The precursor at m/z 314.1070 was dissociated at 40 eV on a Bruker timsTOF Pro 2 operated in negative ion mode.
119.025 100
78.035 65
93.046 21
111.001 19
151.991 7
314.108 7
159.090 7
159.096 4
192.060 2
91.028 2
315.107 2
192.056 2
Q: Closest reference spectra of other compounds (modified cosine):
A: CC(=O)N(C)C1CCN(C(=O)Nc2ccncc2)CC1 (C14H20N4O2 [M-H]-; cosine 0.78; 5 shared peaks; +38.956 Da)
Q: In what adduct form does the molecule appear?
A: [M-H]-
Q: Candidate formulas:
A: C17H18ClN3O (+1.4 ppm), C15H14FN5O2 (+3.6 ppm), C10H21NO10 (-7.2 ppm), C20H14FN3 (-9.2 ppm); 44 CHNOPSFCl formulas within 10 ppm
Q: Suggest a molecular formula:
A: C17H18ClN3O
Q: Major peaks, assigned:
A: 119.025 C6H3N2O-, 93.046 C5H5N2-, 78.035 C5H4N-
Q: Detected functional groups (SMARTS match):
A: urea, benzene ring, pyridine, piperidine, aryl chloride
Q: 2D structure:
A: c1cnccc1NC(=O)N1CCCCC1c1cccc(Cl)c1
